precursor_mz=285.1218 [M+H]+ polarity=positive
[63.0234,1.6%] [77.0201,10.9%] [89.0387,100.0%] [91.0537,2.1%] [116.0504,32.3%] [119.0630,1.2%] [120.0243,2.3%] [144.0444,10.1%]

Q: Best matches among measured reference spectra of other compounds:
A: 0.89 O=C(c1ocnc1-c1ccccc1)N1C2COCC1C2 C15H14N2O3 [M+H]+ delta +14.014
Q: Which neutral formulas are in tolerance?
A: C12H20F3O2P (-2.7 ppm), C14H15F3N2O (+3.1 ppm), C7H18FN6O3P (-5.9 ppm), C11H19F3N2OS (-8.8 ppm), C10H22Cl2N4O (-9.0 ppm); 32 CHNOPSFCl formulas within 10 ppm
Q: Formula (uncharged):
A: C14H15F3N2O
Q: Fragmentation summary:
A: 144.0444 C9H6NO+; 77.0201 C3H3F2+
Q: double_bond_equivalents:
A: 7
Q: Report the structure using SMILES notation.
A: CCN(CCC(F)(F)F)C(=O)c1cc2ccccc2[nH]1
Q: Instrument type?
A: Bruker timsTOF Pro 2
Q: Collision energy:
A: 60 eV
Q: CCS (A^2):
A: 159.7
